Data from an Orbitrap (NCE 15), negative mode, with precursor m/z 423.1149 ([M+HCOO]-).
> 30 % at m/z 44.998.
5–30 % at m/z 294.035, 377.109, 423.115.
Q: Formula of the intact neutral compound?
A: C17H16F6N2O
Q: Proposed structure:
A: OC(c1cc(C(F)(F)F)nc2c(C(F)(F)F)cccc12)C1CCCCN1
Q: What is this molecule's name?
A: mefloquine
